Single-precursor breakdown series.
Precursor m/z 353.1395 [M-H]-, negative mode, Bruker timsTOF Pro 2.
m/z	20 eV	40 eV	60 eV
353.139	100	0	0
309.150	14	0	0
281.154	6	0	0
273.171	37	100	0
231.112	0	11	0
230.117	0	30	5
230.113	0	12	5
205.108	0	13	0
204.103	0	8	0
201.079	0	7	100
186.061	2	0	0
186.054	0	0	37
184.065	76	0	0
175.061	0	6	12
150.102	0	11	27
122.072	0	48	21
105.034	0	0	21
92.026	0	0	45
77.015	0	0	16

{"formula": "C16H23ClN4O3", "smiles": "c1(N(CC)CC)ncc(Cl)c(C(=O)NC2(C(=O)O)CCCCC2)n1"}
